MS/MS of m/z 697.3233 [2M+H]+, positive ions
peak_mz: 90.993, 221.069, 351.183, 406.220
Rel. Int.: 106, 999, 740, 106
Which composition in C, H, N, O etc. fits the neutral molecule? C20H20N4O2. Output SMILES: c1cc(Nc2cccc(C(=O)N3CCC(CC(N)=O)C3)c2)ccc1C#N. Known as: 2-(1-{3-[(4-cyanophenyl)amino]benzoyl}pyrrolidin-3-yl)acetamide. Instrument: Bruker timsTOF Pro 2. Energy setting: 60 eV. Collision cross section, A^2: 242.2.
